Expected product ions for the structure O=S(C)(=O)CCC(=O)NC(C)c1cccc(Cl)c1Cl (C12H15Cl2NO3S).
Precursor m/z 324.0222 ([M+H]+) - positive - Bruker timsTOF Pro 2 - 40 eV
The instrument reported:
73.029 13
101.039 20
102.047 44
135.012 13
137.016 100
172.993 97
CCS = 171.0
